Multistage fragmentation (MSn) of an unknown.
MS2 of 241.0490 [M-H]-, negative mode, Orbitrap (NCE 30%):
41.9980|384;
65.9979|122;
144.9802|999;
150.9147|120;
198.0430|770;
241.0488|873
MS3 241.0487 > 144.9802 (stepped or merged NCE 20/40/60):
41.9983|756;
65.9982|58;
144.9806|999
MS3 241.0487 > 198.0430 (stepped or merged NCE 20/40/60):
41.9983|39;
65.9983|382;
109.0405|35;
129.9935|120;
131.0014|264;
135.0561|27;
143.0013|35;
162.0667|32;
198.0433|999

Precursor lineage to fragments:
C9H10ClN4O2- -(C5H8N2)-> C4H2ClN2O2-
C9H10ClN4O2- -(CHNO)-> C8H9ClN3O-
- Best-fit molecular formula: C9H11ClN4O2
- Identify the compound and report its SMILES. N=C1CCCN1Cc1nc(O)nc(O)c1Cl
- Annotated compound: Tipiracil
